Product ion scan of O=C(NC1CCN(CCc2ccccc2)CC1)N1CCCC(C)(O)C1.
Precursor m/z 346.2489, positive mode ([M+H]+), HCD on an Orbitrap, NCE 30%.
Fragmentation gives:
- (346.2487 15%)
- (231.1494 100%)
- (188.1434 8%)
- (116.1069 6%)
- (105.0701 2%)
- (98.0963 4%)
